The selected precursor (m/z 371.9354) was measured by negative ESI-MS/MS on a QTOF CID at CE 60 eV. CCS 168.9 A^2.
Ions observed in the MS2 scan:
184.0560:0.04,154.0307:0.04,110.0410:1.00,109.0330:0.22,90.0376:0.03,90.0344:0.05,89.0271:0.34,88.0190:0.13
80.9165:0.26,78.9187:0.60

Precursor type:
[M-H]-
What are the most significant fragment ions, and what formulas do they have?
110.0410 C6H5FN-; 109.0330 C6H4FN-; 89.0271 C6H3N-; 88.0190 C6H2N-; 78.9187 Br-
The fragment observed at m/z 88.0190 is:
C6H2N-
Elemental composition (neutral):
C13H9BrFNO4S
DBE:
9
Substructures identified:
carboxylic acid, aniline nitrogen, sulfonamide, benzene ring, aryl fluoride, aryl bromide
What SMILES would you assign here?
O=C(O)c1ccc(NS(=O)(=O)c2cccc(Br)c2)cc1F
Proper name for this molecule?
4-(3-bromobenzenesulfonamido)-2-fluorobenzoic acid
